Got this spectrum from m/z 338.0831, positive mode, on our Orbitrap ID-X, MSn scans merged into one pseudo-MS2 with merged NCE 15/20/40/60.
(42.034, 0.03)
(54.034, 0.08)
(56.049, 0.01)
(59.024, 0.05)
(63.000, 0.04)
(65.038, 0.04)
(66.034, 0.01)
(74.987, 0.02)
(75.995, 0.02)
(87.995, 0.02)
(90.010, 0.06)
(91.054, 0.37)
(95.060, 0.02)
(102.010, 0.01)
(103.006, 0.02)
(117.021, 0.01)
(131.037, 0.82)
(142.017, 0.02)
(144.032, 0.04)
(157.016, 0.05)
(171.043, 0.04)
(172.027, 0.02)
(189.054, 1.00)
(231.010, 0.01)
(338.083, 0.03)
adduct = [M+H]+
candidate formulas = C14H16ClN5OS (-1.7 ppm), C10H14F2N5O4P (+2.0 ppm), C12H20NO6PS (+2.8 ppm), C10H22F2NO3PS2 (+3.4 ppm); 45 CHNOPSFCl formulas within 5 ppm
formula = C14H16ClN5OS
diagnostic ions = 91.054 = benzyl/tropylium
groups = amide; benzene ring; pyrazole; aryl chloride
smiles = c1(C(=O)NNC(=S)NCc2ccccc2)c(Cl)c(C)nn1C
